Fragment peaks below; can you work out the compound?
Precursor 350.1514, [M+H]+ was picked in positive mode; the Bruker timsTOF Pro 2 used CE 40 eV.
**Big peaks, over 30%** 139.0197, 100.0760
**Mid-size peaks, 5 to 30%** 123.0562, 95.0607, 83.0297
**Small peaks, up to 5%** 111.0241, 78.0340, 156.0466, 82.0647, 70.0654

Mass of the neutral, [M+H]+ basis: 350.1514 - 1.0073 = 349.1441 Da
formula_candidates=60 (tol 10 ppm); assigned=C17H20FN3O4; error=+1.0 ppm; rdbe=9
Going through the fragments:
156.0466 C7H7FNO2+, loss of C10H14N2O2
139.0197 C7H4FO2+, loss of C10H17N3O2
111.0241 C6H4FO+, loss of C11H17N3O3
100.0760 C5H10NO+, loss of C12H11FN2O3
95.0607 C5H7N2+, loss of C12H14FNO4
83.0297 C5H4F+, loss of C12H17N3O4
78.0340 C5H4N+, loss of C12H17FN2O4
Structural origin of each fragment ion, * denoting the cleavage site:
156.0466 *NC(=O)c1cccc(F)c1O
139.0197 *C(=O)c1cccc(F)c1O
111.0241 *c1cccc(F)c1O
100.0760 *NC1(*)CCOCC1
We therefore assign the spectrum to CC(C)c1noc(C2(NC(=O)c3cccc(F)c3O)CCOCC2)n1, a compound of formula C17H20FN3O4.
